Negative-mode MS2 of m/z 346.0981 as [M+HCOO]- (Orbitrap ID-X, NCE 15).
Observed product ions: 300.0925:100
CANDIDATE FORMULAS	C8H14F3N5O4 (+0.4 ppm), C14H15N5OS (+0.6 ppm), C10H18ClF2N3O3 (-1.9 ppm); 20 CHNOPSFCl formulas within 5 ppm
FORMULA	C14H15N5OS
FRAGMENTS	300.0925 C14H14N5OS-
NEUTRAL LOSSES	CH2O2 (formic acid from the adduct) to 300.0925
SMILES	CC(C)CC(=O)Nc1cccc(-c2nn3cnnc3s2)c1
